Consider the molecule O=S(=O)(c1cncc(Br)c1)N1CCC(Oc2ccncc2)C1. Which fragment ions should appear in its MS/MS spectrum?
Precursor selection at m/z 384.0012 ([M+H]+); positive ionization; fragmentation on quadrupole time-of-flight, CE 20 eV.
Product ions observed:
[384.002, 999] <C14H15BrN3O3S+>
[96.045, 575] <C5H6NO+>
[288.964, 508] <C9H10BrN2O2S+>
[314.942, 49]
[155.945, 29] <C5H3BrN+>
[219.909, 24]
CCS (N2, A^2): 181.8
